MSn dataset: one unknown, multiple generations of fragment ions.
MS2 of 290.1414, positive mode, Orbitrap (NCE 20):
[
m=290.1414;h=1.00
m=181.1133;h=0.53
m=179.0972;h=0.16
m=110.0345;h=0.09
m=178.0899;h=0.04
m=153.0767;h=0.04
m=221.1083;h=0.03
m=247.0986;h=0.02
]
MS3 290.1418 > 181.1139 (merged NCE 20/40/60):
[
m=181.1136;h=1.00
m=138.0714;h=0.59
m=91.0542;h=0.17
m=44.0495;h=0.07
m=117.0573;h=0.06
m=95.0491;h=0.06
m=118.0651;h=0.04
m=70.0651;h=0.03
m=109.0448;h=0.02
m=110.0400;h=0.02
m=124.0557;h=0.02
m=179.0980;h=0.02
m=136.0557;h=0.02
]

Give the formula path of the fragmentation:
C14H17FN5O+ -(C4H3N3O)-> C10H14FN2+
adduct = [M+H]+
formula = C14H16FN5O
smiles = O=C(Cn1cncn1)N1CCN(c2ccccc2F)CC1
